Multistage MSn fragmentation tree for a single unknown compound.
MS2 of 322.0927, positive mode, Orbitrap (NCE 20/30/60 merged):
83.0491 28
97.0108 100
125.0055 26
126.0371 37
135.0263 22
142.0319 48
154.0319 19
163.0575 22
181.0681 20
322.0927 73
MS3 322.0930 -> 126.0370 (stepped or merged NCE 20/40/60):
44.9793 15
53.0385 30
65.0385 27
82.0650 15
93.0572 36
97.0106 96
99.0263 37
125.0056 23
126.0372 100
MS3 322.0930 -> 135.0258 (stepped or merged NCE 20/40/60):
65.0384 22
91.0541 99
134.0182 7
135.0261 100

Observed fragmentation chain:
C16H20NO2S2+ -(C10H12O2S)-> C6H8NS+
C16H20NO2S2+ -(C8H13NO2S)-> C8H7S+
Adduct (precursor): [M+H]+. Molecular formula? C16H19NO2S2. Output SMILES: O=C(Cc1cccs1)NCC1(c2cccs2)CCOCC1.
